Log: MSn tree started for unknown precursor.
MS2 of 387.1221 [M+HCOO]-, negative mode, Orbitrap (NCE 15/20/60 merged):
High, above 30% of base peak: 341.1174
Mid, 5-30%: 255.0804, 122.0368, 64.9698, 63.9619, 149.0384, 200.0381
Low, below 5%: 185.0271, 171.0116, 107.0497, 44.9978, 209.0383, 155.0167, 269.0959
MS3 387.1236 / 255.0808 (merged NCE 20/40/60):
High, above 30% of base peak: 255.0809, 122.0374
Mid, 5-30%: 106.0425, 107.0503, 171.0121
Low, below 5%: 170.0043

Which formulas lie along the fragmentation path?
C16H23N2O7S-, minus C5H8O4 gives C11H15N2O3S-
Question: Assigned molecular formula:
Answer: C15H22N2O5S
Question: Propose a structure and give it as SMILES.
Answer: C1CN(S(=O)(=O)c2cc(C)ccc2OC)CCN1CCC(=O)O
